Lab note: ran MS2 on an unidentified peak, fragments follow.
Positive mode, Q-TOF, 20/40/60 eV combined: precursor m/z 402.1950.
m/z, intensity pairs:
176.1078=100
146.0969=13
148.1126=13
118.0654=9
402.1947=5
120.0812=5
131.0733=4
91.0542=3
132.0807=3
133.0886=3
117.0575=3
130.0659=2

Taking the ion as [M+H]+, the neutral mass is 402.1950 - 1.0073 = 401.1877 Da.
Accurate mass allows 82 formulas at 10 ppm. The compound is C22H28ClN3O2 (+1.8 ppm, 10 rings plus double bonds).
Main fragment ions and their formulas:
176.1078 C11H14NO+, loss of C11H15ClN2O
148.1126 C10H14N+, loss of C12H15ClN2O2
146.0969 C10H12N+, loss of C12H17ClN2O2
131.0733 C9H9N+, loss of C13H20ClN2O2
120.0812 C8H10N+, loss of C14H19ClN2O2
118.0654 C8H8N+, loss of C14H21ClN2O2
Fragments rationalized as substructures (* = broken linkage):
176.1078 *Cc1ccccc1N1CCOCC1
148.1126 *CCN(C)Cc1ccccc1*
146.0969 *CCN(C)Cc1ccccc1*
131.0733 *CN(C)Cc1ccccc1*
What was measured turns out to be CN(CCC(=O)NCc1ccccc1Cl)Cc1ccccc1N1CCOCC1, i.e. C22H28ClN3O2.
